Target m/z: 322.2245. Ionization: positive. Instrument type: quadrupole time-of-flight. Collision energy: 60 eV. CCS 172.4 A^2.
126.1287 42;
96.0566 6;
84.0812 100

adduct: [M+H]+
formula: C16H27N5O2
fragments: 126.1287 C8H16N+; 96.0566 C4H6N3+; 84.0812 C5H10N+
diagnostic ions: 84.0812 = tetrahydropyridinium (piperidine type)
rdbe: 6
smiles: CCNC(=O)Cn1ccc(NC(=O)C2CCCCN2C(C)C)n1
